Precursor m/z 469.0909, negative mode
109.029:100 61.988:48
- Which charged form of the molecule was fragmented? [M+Cl]-
- Formula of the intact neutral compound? C21H22O10
- Note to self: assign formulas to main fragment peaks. 109.029 C6H5O2-
- Structure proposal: OC1C(Oc2ccc(O)cc2)OC(COC(=O)C=CC2(O)C=CC(=O)C=C2)C(O)C1O
- State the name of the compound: Robustaside D
- Organism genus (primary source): Grevillea
- Instrument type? Orbitrap ID-X
- Energy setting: NCE 60
